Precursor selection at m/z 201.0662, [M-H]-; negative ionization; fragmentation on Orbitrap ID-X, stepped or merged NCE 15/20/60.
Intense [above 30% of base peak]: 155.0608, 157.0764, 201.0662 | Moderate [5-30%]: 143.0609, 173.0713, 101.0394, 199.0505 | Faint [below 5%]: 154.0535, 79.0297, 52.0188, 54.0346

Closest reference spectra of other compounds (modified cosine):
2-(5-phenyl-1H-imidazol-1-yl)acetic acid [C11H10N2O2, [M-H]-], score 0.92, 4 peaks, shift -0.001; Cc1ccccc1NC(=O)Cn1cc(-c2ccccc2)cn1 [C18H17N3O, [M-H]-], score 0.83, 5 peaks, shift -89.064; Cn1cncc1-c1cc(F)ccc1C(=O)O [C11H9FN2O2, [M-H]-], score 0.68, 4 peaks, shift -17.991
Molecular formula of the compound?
C11H10N2O2
Which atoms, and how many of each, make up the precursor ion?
C11H9N2O2-
Fragment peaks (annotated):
173.0713 C10H9N2O-, 157.0764 C10H9N2-, 155.0608 C10H7N2-, 143.0609 C9H7N2-, 79.0297 C4H3N2-
Give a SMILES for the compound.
O=C(O)Cn1ccc(-c2ccccc2)n1
